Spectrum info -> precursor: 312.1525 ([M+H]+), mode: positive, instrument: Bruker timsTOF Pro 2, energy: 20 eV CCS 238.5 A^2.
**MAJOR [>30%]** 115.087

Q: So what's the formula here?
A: C15H19F2N3O2
Q: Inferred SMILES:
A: c1cc(F)c(CC(C)NC(=O)NC2CCN(C)C2=O)c(F)c1
